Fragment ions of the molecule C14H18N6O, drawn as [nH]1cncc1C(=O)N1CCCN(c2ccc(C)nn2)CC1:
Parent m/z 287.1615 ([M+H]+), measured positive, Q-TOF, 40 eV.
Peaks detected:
95.0249[57%] [C4H3N2O+]
122.0723[29%] [C6H8N3+]
124.0512[11%] [C5H6N3O+]
136.0879[23%] [C7H10N3+]
150.1030[100%] [C8H12N3+]
176.1188[8%] [C10H14N3+]
193.1456[46%] [C10H17N4+]
Collision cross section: 162.2
